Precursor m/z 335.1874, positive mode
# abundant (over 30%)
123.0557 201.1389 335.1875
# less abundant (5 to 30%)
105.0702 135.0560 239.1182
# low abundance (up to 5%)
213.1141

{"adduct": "[M+H]+", "candidate_formulas": "C17H31FOS2 (+0.3 ppm), C20H22N4O (+2.3 ppm), C15H28FN2O3P (-6.1 ppm); 31 CHNOPSFCl formulas within 10 ppm", "formula": "C20H22N4O", "fragments": "135.0560 C7H7N2O+, 123.0557 C6H7N2O+, 105.0702 C8H9+", "groups": "amide, benzene ring, pyridine, pyrazole", "smiles": "Cc1cccc(CN(Cc2ccccn2)C(=O)c2cnn(C)c2C)c1", "instrument": "Bruker timsTOF Pro 2", "collision_energy": "20 eV", "ccs": "177.8"}
